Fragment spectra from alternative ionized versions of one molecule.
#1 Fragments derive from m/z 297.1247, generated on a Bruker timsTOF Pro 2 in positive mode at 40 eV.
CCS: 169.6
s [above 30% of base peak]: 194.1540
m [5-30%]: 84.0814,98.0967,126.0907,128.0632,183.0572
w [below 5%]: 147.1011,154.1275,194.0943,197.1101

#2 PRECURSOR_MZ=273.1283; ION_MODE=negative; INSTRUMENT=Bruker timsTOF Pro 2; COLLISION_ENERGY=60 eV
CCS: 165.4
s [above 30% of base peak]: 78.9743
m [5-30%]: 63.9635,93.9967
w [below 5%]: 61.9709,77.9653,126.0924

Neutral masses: 274.1355 from 297.1247 as [M+Na]+, 274.1356 from 273.1283 as [M-H]-.
FORMULA: C12H22N2O3S
FRAGMENTS: from the [M-H]- precursor, 93.9967 CH4NO2S-, 78.9743 HNO2S-, 63.9635 O2S-, 61.9709 NOS-
SMILES: NS(=O)(=O)CC1CCCN1C(=O)C1CCCCC1
